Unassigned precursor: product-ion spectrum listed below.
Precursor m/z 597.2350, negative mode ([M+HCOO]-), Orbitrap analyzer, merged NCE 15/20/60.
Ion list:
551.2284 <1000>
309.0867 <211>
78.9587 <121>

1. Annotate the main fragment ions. 551.2284 C32H31N4O5-; 309.0867 C17H13N2O4-
2. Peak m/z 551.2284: C32H31N4O5-
3. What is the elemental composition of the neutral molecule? C32H32N4O5
4. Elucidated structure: C1COc2ccc(C(=O)Nc3ccc(C)c(NC(=O)c4ccc5nc(OCCN6CCCC6)ccc5c4)c3)cc2O1
